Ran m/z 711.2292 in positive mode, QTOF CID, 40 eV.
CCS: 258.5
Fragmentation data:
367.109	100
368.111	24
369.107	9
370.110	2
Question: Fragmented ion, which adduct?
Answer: [2M+Na]+
Question: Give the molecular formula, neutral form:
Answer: C18H20N2O3S
